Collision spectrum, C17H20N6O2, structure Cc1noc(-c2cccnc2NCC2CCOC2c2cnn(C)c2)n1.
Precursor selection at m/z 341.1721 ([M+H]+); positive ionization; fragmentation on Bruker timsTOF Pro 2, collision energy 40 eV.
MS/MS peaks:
High [over 30%]: 106.029 [C6H4NO+] 133.040 [C7H5N2O+] 148.051 [C7H6N3O+] 153.103 [C8H13N2O+] 189.077 [C9H9N4O+] | Mid [5 to 30%]: 78.035 [C5H4N+] 93.045 [C5H5N2+] 95.061 [C5H7N2+] 121.040 [C6H5N2O+] 123.092 [C7H11N2+] 135.092 [C8H11N2+] 165.103 [C9H13N2O+]
CCS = 183.0
